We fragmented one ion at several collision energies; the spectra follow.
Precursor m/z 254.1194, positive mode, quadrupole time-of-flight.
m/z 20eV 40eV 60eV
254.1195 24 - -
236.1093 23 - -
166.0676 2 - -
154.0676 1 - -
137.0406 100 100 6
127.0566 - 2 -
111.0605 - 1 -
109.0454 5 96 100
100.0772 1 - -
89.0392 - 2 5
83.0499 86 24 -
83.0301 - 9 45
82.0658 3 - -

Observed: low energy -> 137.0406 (C8H6FO+) base peak; high energy -> 109.0454 (C7H6F+) base peak.
Adduct	[M+H]+
Formula	C13H16FNO3
Smiles	Cc1cc(F)cc(C(=O)NCC2(O)CCOC2)c1
